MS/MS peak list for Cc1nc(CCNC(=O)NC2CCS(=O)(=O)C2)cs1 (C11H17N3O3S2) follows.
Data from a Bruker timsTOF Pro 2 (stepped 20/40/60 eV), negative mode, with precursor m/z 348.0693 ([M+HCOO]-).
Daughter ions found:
78.986 (11, CH3O2S-), 117.002 (47, C4H5O2S-), 134.028 (2, C4H8NO2S-), 184.056 (100, C7H10N3OS-), 302.064 (73, C11H16N3O3S2-), 348.070 (8)
